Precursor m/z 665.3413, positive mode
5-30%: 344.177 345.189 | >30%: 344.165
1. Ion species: [2M+Na]+
2. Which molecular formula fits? C18H27NO2S
3. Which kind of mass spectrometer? Bruker timsTOF Pro 2
4. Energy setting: 40 eV
5. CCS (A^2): 276.8
